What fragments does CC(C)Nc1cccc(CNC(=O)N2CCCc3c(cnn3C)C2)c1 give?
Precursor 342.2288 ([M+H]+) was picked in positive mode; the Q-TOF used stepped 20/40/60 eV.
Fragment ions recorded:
342.230,100% [C19H28N5O+];
109.077,72% [C6H9N2+];
152.119,58% [C8H14N3+];
148.113,22% [C10H14N+];
177.139,11% [C11H17N2+];
106.066,11% [C7H8N+];
123.093,10% [C7H11N2+];
325.204,10% [C19H25N4O+];
203.119,9% [C12H15N2O+];
300.183,8% [C16H22N5O+];
133.089,8% [C9H11N+];
178.098,8% [C9H12N3O+];
299.224,8%;
95.061,6% [C5H7N2+];
149.072,4% [C8H9N2O+];
283.157,4% [C16H19N4O+];
163.124,3% [C10H15N2+];
191.119,3% [C11H15N2O+];
131.086,2% [C10H11+];
146.097,2% [C10H12N+]
Ion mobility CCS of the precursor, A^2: 175.7
